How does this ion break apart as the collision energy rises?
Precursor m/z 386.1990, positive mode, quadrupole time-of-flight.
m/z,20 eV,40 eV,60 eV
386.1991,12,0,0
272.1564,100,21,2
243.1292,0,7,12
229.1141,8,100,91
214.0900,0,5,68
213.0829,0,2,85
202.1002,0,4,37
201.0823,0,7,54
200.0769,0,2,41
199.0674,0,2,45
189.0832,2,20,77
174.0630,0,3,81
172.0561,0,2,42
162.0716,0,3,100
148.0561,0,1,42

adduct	[M+H]+
fragments	272.1564 C16H19FN3+, 243.1292 C15H16FN2+, 229.1141 C14H14FN2+, 214.0900 C13H11FN2+, 213.0829 C13H10FN2+, 201.0823 C12H10FN2+, 200.0769 C12H9FN2+, 199.0674 C12H8FN2+
formula	C20H24FN5O2
smiles	COCc1noc(CN2Cc3cnn(-c4ccc(F)cc4)c3CC(C)(C)C2)n1
